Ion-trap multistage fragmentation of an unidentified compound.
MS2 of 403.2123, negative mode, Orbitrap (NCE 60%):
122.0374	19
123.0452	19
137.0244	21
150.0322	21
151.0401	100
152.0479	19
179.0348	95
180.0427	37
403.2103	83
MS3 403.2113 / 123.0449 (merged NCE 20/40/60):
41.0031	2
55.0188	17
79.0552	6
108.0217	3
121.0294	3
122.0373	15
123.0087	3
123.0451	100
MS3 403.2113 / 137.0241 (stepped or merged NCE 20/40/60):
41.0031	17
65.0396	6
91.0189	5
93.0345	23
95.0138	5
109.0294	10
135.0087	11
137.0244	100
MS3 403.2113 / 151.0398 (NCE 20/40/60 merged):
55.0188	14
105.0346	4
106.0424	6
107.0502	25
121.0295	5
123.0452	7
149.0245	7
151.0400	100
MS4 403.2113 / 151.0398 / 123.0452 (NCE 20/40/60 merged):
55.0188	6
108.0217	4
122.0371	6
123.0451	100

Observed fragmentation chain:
C23H31O6-, minus C16H24O4 gives C7H7O2-
C23H31O6-, minus C16H26O3 gives C7H5O3-
C23H31O6-, minus C15H24O3 gives C8H7O3-, minus CO gives C7H7O2-
Question: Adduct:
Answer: [M-H]-
Question: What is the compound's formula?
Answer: C23H32O6
Question: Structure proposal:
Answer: CC1CCC2C(C)(C)C(O)C(O)CC2(C)C12Cc1c(O)cc(CO)c(C=O)c1O2
